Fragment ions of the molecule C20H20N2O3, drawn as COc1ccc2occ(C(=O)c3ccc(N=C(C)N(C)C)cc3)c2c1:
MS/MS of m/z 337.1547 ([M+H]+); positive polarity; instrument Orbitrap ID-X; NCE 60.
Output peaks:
**MODERATE (5 to 30%)** 46.0651 [C2H8N+], 103.0178 [C7H3O+], 161.0235 [C9H5O3+], 175.0392 [C10H7O3+], 192.0571 [C14H8O+], 219.0443 [C15H7O2+], 220.0521 [C15H8O2+], 221.0599 [C15H9O2+], 223.0756 [C15H11O2+], 277.0738 [C17H11NO3+], 283.0605
**INTENSE (over 30%)** 152.0622, 165.0700, 180.0571, 193.0649 [C14H9O+], 195.0806 [C14H11O+], 208.0520 [C14H8O2+], 236.0470 [C15H8O3+], 251.0703 [C16H11O3+], 292.0971 [C18H14NO3+]
